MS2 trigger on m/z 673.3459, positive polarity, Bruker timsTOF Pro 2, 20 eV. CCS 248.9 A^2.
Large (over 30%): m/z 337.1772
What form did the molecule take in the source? [2M+H]+
Which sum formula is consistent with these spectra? C18H20N6O
Peak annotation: 337.1772 C18H21N6O+
